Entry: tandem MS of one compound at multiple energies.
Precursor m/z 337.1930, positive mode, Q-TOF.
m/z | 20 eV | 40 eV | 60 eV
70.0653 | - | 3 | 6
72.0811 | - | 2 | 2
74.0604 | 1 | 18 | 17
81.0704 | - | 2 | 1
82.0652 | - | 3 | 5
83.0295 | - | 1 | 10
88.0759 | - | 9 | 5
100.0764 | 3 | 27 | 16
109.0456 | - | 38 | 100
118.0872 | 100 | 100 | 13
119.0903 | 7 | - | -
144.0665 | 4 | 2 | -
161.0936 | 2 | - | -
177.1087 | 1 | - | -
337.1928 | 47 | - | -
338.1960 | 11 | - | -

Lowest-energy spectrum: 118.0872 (C5H12NO2+) on top. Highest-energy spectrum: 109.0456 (C7H6F+) on top.
{"adduct": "[M+H]+", "fragments": "118.0872 C5H12NO2+, 109.0456 C7H6F+, 100.0764 C5H10NO+, 74.0604 C3H8NO+", "formula": "C18H25FN2O3", "smiles": "O=C(NCC1(c2ccc(F)cc2)CCCC1)N1CCOC(CO)C1"}
